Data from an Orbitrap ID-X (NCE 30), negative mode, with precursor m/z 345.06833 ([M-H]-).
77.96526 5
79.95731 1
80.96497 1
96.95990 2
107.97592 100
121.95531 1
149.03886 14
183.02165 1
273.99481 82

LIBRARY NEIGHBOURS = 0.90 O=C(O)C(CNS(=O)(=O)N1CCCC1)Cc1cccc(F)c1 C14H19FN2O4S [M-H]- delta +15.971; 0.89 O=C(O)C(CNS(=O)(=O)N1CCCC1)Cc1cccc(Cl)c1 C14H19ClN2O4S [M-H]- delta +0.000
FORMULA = C14H19ClN2O4S
GROUPS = carboxylic acid, sulfonamide, benzene ring, pyrrolidine, aryl chloride
SMILES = O=C(O)C(CNS(=O)(=O)N1CCCC1)Cc1ccc(Cl)cc1
